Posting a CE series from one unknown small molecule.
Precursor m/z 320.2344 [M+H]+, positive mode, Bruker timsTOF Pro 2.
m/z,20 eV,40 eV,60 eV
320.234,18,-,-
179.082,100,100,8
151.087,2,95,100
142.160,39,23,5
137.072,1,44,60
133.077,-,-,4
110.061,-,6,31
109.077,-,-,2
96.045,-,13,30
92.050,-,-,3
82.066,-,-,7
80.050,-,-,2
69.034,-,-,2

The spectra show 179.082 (C9H11N2O2+) as the strongest signal at low energy, with 151.087 (C8H11N2O+) taking its place at high energy.
Q: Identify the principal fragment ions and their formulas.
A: 179.082 C9H11N2O2+; 151.087 C8H11N2O+; 142.160 C9H20N+; 137.072 C7H9N2O+; 110.061 C6H8NO+; 96.045 C5H6NO+
Q: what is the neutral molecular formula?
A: C18H29N3O2
Q: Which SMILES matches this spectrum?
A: C1CCN(C(=O)CCc2c(C)nc(C)[nH]c2=O)CCC1CCC
